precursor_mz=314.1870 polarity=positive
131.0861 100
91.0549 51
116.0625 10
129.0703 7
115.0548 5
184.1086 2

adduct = [M+H]+
neutral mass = 313.1790
candidate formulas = C18H23N3O2 (+2.2 ppm), C16H28NO3P (-3.1 ppm), C8H24FN9OS (-3.6 ppm), C12H25F2N3O4 (-5.1 ppm), C11H28FN5S2 (+8.6 ppm); 25 CHNOPSFCl formulas within 10 ppm
formula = C18H23N3O2
fragments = 131.0861 C10H11+; 129.0703 C10H9+; 116.0625 C9H8+; 115.0548 C9H7+; 91.0549 C7H7+
smiles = CC(=Cc1ccccc1)CN1CC(C)OC(c2nnc(C)o2)C1
instrument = Bruker timsTOF Pro 2
collision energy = 20/40/60 eV combined
ccs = 186.3
